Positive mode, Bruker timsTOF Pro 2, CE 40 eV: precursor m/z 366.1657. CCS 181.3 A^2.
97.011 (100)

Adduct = [M+H]+
Neutral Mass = 365.1573
Candidate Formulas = C18H24FN3O2S (+3.0 ppm), C20H22F3NO2 (-5.0 ppm), C13H19N9O4 (+6.6 ppm), C17H23F4NO3 (-8.2 ppm), C10H23ClF3N7O2 (+8.3 ppm); 68 CHNOPSFCl formulas within 10 ppm
Formula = C18H24FN3O2S
Groups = amide, tertiary amine, pyrrolidine, thiophene
Smiles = c1ccc(CN2CC(F)CC2CN(C)C(=O)Cc2c(C)noc2C)s1
